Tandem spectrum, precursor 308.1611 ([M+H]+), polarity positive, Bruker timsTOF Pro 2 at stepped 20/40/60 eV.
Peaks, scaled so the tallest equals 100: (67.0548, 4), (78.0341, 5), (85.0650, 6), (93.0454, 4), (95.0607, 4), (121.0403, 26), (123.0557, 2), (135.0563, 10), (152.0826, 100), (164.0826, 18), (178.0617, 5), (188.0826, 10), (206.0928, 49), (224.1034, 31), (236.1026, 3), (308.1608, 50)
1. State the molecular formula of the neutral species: C15H21N3O4
2. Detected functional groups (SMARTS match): amide, pyridine
3. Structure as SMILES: CNC(=O)c1ccc(NC(=O)CCOC2CCOCC2)nc1
